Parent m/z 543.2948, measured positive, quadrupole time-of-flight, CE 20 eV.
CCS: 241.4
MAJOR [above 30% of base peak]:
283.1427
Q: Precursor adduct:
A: [2M+Na]+
Q: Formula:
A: C15H20N2O2
Q: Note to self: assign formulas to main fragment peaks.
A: 283.1427 C15H20N2NaO2+
